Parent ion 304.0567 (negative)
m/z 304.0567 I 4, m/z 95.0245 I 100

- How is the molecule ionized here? [M-H]-
- What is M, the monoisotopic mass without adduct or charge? 305.0646
- Elemental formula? C11H13F2N3O3S
- Compound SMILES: O=C(NS(=O)(=O)c1cnccn1)C1CCC(F)(F)CC1
- Instrument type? Orbitrap ID-X
- Energy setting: 30% (normalized)
